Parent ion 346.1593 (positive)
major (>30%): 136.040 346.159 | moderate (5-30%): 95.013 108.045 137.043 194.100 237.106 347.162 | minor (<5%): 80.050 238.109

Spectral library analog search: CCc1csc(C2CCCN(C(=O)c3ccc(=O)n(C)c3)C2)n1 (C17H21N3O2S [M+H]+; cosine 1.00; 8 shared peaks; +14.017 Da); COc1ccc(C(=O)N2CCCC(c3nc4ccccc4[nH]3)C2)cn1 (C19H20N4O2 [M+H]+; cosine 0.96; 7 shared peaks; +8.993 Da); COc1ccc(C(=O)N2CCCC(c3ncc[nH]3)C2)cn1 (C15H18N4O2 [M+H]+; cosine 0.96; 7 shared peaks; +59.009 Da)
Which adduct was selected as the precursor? [M+H]+
Write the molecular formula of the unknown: C18H23N3O2S
What's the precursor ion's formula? C18H24N3O2S+
Which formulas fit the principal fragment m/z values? 237.106 C12H17N2OS+, 136.040 C7H6NO2+, 108.045 C6H6NO+
Give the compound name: 1-methyl-5-{3-[4-(propan-2-yl)-1,3-thiazol-2-yl]piperidine-1-carbonyl}-1,2-dihydropyridin-2-one
Structural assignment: CC(C)c1csc(C2CCCN(C(=O)c3ccc(=O)n(C)c3)C2)n1
Which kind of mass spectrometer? Bruker timsTOF Pro 2
Collision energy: 20/40/60 eV combined
CCS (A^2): 183.8
